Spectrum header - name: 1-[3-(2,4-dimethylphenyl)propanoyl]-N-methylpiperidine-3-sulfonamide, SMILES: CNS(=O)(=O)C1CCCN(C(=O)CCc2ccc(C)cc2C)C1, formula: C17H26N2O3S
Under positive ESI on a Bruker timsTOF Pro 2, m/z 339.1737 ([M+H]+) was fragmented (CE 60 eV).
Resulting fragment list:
77.0389|0.04
84.0811|0.44
91.0545|0.24
93.0701|0.04
103.0543|0.05
104.0620|0.05
105.0695|0.05
115.0542|0.03
117.0703|0.09
119.0858|1.00
133.1012|0.06
143.0274|0.05
